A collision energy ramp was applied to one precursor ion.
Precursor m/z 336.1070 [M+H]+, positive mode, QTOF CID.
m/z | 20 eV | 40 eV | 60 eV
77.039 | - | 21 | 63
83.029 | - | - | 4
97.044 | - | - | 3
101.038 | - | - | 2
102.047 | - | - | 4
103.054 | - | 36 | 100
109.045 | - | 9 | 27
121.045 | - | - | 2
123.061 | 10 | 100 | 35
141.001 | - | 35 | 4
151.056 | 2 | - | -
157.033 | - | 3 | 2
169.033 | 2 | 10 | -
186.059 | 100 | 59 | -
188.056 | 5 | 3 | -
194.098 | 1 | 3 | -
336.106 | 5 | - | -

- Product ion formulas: 123.061 C8H8F+, 109.045 C7H6F+, 103.054 C8H7+, 77.039 C6H5+
- Which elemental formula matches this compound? C17H18FNO3S
- Write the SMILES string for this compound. O=C(CCc1cccc(F)c1)NCCS(=O)(=O)c1ccccc1
